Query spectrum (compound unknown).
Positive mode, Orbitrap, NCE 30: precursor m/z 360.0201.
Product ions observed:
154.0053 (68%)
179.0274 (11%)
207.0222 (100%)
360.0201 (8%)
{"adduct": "[M+H]+", "neutral_mass": "359.0131", "precursor_ion": "C16H11ClN3O3S+", "formula": "C16H10ClN3O3S", "rdbe": "13", "class": "Organoheterocyclic compounds > Benzothiazoles", "groups": "methoxy; benzene ring; thiazole; aryl chloride", "smiles": "COc1ccc2c(c1)sc1nc(=O)n(-c3cccc(Cl)c3)c(=O)n12", "name": "PDE11-IN-1"}
